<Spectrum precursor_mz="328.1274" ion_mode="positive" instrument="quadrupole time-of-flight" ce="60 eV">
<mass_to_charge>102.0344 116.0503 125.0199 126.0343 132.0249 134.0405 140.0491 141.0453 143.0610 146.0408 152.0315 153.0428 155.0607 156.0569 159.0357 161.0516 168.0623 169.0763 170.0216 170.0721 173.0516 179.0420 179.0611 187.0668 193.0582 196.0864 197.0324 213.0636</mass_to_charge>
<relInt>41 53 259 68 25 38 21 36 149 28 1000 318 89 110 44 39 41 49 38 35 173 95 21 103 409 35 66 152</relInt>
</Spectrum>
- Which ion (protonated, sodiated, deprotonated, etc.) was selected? [M+H]+
- what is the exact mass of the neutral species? 327.1195
- State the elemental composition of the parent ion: C15H17F3N3O2+
- Exercise: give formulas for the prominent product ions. 213.0636 C10H8F3N2+, 197.0324 C9H4F3N2+, 187.0668 C11H8FN2+, 179.0420 C9H5F2N2+, 169.0763 C11H9N2+, 155.0607 C10H7N2+, 126.0343 C9H4N+, 125.0199 C7H3F2+
- Interpret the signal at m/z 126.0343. C9H4N+
- m/z 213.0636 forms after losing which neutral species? C5H9NO2
- Identify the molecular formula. C15H16F3N3O2
- How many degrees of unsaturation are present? 8
- What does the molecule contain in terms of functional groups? aniline nitrogen; nitrile; carbamate; benzene ring; piperazine; trifluoromethyl
- Molecular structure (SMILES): c1cc(N2CCN(C(=O)OCC)CC2)cc(C#N)c1C(F)(F)F
